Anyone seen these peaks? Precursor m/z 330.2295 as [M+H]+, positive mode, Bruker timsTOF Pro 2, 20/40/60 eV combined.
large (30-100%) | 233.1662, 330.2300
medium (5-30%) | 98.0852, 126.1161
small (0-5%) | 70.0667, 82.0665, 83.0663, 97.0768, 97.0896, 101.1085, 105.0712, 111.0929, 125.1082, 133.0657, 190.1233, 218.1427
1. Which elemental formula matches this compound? C18H27N5O
2. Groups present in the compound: tertiary amine; benzene ring; piperazine
3. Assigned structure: Cc1ccccc1OCCN1CCN(Cc2nnc(C)n2C)CC1
